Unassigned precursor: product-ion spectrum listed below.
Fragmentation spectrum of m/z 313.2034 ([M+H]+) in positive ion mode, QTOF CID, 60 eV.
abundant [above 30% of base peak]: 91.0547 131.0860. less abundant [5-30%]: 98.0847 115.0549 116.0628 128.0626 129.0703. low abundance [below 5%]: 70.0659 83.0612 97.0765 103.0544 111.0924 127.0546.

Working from [M+H]+: M = 313.2034 - 1.0073 = 312.1961 Da.
formula_candidates=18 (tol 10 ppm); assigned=C18H24N4O; error=+3.6 ppm; rdbe=9
Main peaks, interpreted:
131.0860 C10H11+, loss of C8H14N4O
129.0703 C10H9+, loss of C8H16N4O
128.0626 C10H8+, loss of C8H17N4O
116.0628 C9H8+, loss of C9H17N4O
115.0549 C9H7+, loss of C9H18N4O
98.0847 C5H10N2+, loss of C13H15N2O
91.0547 C7H7+, loss of C11H18N4O; benzyl/tropylium
These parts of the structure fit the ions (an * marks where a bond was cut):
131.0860 *CC1CCc2ccccc21
129.0703 *CC1CCc2ccccc21
116.0628 *C1CCc2ccccc21
115.0549 *C1CCc2ccccc21
Answer: C18H24N4O, C1CC(CN2CCN(C)C(c3nc(C)no3)C2)c2ccccc21
